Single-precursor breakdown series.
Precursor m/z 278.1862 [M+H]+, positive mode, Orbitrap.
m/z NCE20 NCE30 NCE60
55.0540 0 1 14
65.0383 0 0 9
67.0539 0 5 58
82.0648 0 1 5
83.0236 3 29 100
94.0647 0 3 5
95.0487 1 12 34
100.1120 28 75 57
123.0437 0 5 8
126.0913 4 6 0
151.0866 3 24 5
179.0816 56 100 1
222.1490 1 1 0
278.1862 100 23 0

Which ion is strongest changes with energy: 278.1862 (C15H24N3O2+) at the low end, 83.0236 (C3H3N2O+) at the high end.
Fragments	179.0816 C9H11N2O2+; 151.0866 C8H11N2O+; 100.1120 C6H14N+; 95.0487 C6H7O+; 83.0236 C3H3N2O+; 67.0539 C5H7+; 55.0540 C4H7+
Formula	C15H23N3O2
Smiles	Cc1noc(C2C(C(=O)N3CCCCCC3)C2(C)C)n1
